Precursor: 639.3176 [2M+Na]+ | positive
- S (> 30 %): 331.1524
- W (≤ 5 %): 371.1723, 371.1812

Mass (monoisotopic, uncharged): 308.1637
Write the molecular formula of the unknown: C18H20N4O
Which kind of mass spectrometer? Bruker timsTOF Pro 2
Collision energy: 20 eV
CCS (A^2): 257.9
